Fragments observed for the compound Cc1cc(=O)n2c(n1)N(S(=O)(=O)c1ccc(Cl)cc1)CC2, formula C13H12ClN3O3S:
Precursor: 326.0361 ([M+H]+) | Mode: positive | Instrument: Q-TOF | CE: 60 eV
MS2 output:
strong (>30%): 150.067 108.056 111.001
medium (5-30%): 124.063 75.023 122.071
weak (<5%): 110.035 84.057 81.046 74.016 139.007 109.040 83.038
